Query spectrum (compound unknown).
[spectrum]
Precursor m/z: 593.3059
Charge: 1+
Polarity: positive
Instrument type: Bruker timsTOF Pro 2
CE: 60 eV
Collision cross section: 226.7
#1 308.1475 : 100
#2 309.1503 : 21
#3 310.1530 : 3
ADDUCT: [2M+Na]+
NEUTRAL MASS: 285.1576
PRECURSOR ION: C28H46N2NaO10+
FRAGMENTS: 308.1475 C14H23NNaO5+
FORMULA: C14H23NO5
RDBE: 4
GROUPS: carboxylic acid, amide, piperidine
NAME: 1-{2-[(oxolan-2-yl)methoxy]propanoyl}piperidine-3-carboxylic acid
SMILES: CC(OCC1CCCO1)C(=O)N1CCCC(C(=O)O)C1
